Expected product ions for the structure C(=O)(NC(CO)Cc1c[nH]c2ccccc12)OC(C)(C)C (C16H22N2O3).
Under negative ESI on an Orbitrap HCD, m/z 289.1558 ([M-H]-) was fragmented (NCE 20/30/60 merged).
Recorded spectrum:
215.0818 100 C12H11N2O2-
41.9980 64 CNO-
289.1548 23 C16H21N2O3-
172.0399 8
116.0500 7 C8H6N-
215.0447 6
142.0652 5 C10H8N-
128.0499 5 C9H6N-
171.0925 3 C11H11N2-
